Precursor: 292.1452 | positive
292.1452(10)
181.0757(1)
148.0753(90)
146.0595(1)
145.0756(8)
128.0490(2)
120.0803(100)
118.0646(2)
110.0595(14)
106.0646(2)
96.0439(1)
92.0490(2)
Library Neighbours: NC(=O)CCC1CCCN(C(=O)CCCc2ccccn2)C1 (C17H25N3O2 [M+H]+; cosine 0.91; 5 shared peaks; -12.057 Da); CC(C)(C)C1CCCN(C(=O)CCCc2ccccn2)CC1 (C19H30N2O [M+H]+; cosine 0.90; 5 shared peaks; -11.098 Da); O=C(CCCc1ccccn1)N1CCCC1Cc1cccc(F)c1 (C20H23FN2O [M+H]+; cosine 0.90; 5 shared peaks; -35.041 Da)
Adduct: [M+H]+
Formula: C18H17N3O
Fragments: 148.0753 C9H10NO+, 145.0756 C9H9N2+, 120.0803 C8H10N+
Groups: amide, benzene ring, pyridine
Smiles: O=C(CCCc1ccccn1)Nc1cnc2ccccc2c1
Instrument: Orbitrap ID-X
Collision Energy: NCE 20/30/60 merged
